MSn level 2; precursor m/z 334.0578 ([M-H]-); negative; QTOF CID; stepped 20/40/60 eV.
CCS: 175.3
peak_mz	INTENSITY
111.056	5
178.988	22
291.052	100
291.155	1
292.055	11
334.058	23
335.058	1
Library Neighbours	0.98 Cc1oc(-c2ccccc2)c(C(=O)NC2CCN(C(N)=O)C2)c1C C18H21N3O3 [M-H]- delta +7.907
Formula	C13H13ClF3N3O2
Neutral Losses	CHNO (isocyanic acid) to 291.052
Smiles	NC(=O)N1CCC(NC(=O)c2cc(Cl)cc(C(F)(F)F)c2)C1
